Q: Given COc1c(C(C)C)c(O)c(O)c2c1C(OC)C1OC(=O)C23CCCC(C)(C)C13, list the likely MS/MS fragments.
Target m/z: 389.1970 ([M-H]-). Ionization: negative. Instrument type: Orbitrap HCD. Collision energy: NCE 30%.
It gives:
374.1717/1.00 [C21H26O6-]
313.1795/0.92 [C20H25O3-]
298.1558/0.66 [C19H22O3-]
389.1952/0.51 [C22H29O6-]
299.1638/0.34 [C19H23O3-]
295.1687/0.30 [C20H23O2-]
257.1170/0.15 [C16H17O3-]
344.1606/0.15 [C20H24O5-]
357.1682/0.06 [C21H25O5-]
